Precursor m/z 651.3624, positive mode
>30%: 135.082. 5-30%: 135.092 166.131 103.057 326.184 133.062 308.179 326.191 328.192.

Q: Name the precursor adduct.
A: [2M+H]+
Q: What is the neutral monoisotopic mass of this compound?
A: 325.1790
Q: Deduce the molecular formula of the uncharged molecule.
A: C19H23N3O2
Q: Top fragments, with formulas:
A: 135.092 C8H11N2+; 135.082 C9H11O+
Q: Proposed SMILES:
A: Cc1cc(C2CCCN(C(=O)Cc3ccc4c(c3)CCO4)C2)n[nH]1
Q: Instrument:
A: Bruker timsTOF Pro 2
Q: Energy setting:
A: 60 eV
